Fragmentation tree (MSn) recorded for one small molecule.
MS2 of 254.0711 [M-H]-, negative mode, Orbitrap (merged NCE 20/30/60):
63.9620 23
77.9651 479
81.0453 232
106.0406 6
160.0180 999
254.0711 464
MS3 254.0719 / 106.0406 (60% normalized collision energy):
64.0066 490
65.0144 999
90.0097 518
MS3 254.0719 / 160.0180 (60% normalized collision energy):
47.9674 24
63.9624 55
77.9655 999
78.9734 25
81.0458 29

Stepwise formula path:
C9H12N5O2S-, minus C5H6N2 gives C4H6N3O2S-
Which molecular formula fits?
C9H13N5O2S
Top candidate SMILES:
Cc1[nH]ncc1CNS(=O)(=O)c1cn(C)cn1
